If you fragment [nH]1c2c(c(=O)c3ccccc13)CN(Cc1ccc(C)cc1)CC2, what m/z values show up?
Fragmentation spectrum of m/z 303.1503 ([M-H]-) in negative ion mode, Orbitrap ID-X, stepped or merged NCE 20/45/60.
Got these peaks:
productMz <- c(142.0654, 170.0604, 182.0604, 197.0712, 303.1501)
intensity <- c(4, 32, 3, 60, 100)
